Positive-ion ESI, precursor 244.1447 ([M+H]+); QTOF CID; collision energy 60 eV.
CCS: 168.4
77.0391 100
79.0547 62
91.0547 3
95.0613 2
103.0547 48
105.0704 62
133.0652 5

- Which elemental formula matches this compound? C14H17N3O
- Give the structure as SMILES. Cc1ccc(C(=O)Nc2c(C)n[nH]c2C)cc1C
